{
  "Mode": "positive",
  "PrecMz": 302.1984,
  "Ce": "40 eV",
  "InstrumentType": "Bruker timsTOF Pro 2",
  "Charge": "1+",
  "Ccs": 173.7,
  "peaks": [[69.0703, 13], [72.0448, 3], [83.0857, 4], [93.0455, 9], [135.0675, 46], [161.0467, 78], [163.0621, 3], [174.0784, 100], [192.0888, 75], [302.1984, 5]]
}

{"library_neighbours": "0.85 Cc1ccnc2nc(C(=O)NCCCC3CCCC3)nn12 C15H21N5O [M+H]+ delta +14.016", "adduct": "[M+H]+", "candidate_formulas": "C16H23N5O (+2.9 ppm), C16H31NS2 (+4.4 ppm), C10H25F2N5O3 (-4.7 ppm), C11H23F4N5 (+7.2 ppm); 10 CHNOPSFCl formulas within 10 ppm", "formula": "C16H23N5O", "smiles": "Cc1ccnc2nc(C(=O)N(C)CCC3CCCCC3)nn12"}
